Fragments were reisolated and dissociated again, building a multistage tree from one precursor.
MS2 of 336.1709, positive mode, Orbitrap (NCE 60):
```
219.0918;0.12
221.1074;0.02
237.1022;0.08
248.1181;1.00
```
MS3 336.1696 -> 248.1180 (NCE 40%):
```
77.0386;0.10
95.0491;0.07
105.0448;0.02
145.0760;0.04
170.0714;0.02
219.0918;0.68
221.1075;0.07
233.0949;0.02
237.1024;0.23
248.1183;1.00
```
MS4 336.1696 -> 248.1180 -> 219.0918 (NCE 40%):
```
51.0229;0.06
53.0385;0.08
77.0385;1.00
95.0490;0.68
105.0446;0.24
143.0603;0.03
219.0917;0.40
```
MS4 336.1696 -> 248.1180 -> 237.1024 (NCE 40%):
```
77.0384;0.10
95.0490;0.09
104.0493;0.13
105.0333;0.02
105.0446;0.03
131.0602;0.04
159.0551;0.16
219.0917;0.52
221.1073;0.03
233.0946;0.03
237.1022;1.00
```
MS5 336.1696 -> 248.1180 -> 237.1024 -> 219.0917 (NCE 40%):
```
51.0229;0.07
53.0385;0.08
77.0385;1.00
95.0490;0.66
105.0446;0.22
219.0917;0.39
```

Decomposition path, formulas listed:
C20H22N3O2+ -(C4H8O2)-> C16H14N3+ -(CH3N)-> C15H11N2+
1. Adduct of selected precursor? [M+H]+
2. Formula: C20H21N3O2
3. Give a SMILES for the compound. N(CC(=O)OC(C)C)c1nc(-c2ccccc2)c2cc(C)ccc2n1
